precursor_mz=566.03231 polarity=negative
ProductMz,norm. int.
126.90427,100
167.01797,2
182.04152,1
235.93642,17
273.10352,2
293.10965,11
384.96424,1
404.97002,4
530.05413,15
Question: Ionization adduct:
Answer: [M+Cl]-
Question: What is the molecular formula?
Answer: C21H21F3IN3O2
Question: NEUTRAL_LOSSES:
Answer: ClH (hydrogen chloride) to 530.05413
Question: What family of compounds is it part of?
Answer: Benzoic acids and derivatives
Question: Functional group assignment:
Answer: amide; alcohol; secondary amine; aniline nitrogen; benzene ring; piperidine; aryl fluoride
Question: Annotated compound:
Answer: Cobimetinib
Question: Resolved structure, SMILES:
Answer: O=C(c1ccc(F)c(F)c1Nc1ccc(I)cc1F)N1CC(O)(C2CCCCN2)C1
Question: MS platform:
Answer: Orbitrap ID-X, MSn scans merged into one pseudo-MS2
Question: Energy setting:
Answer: NCE 15/20/40/60 merged
